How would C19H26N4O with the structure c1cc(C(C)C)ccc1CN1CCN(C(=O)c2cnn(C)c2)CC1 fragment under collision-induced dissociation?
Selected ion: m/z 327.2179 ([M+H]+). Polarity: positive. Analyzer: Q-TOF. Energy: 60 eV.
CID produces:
133.1019 240
131.0863 77
118.0782 353
117.0705 453
115.0547 144
109.0402 299
105.0705 999
103.0547 127
93.0701 52
91.0547 393
79.0545 130
77.0385 128
Collision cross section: 191.1
